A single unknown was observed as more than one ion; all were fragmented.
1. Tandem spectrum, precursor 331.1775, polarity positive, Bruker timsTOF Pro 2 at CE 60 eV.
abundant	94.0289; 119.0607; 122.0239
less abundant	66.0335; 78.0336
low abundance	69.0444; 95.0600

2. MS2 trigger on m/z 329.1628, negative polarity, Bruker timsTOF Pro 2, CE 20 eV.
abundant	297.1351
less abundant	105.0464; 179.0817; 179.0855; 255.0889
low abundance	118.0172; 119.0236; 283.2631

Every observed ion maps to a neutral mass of 330.1702 from 331.1775 as [M+H]+, 330.1701 from 329.1628 as [M-H]-.
{"formula": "C17H22N4O3", "fragments": "from the [M-H]- precursor, 297.1351 C16H17N4O2-; 255.0889 C13H11N4O2-; 179.0817 C9H11N2O2-; 119.0236 C6H3N2O-; 105.0464 C6H5N2-", "smiles": "COC1CC(c2ncc[nH]2)N(C(=O)c2ccc(OC(C)C)nc2)C1"}
